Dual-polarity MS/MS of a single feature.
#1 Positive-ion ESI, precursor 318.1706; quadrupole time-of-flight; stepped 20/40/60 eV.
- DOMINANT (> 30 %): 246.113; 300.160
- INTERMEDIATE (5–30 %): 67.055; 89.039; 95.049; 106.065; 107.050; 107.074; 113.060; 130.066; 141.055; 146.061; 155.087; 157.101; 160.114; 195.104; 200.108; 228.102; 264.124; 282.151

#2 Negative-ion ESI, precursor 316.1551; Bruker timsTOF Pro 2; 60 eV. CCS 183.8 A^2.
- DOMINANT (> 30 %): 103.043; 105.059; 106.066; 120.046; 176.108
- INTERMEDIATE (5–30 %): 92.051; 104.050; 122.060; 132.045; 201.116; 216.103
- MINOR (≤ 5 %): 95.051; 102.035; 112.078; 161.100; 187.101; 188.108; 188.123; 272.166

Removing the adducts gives 317.1633 from 318.1706 as [M+H]+; 317.1624 from 316.1551 as [M-H]-.
formula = C18H23NO4
fragments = from the [M+H]+ precursor, 300.160 C18H22NO3+, 246.113 C14H16NO3+, 228.102 C14H14NO2+, 200.108 C13H14NO+, 106.065 C7H8N+
smiles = O=C(O)C1CCC(C(=O)Nc2cccc(COCC3CC3)c2)C1
